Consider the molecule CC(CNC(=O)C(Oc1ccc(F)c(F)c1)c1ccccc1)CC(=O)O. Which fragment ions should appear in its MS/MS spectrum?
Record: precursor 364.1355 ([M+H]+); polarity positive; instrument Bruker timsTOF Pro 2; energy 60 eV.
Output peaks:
- 77.038	61 = C6H5+
- 79.055	226
- 83.050	552 = C5H7O+
- 89.039	63 = C7H5+
- 90.047	72 = C7H6+
- 91.055	248
- 100.076	92 = C5H10NO+
- 101.060	132 = C5H9O2+
- 106.067	999
- 107.074	76
- 117.070	91
- 118.043	73
- 128.063	56
- 145.098	110
- 151.056	55
- 170.054	161
- 171.061	238 = C12H8F+
- 188.105	71
- 199.058	51
CCS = 184.8
